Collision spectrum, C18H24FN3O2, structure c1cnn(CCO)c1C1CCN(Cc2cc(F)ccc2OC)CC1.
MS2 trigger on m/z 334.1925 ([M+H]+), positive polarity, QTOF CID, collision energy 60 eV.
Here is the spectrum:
INTENSE [> 30 %]: 109.0453
MODERATE [5–30 %]: 83.0295 / 139.0562
FAINT [≤ 5 %]: 89.0388 / 111.0599
CCS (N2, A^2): 182.0
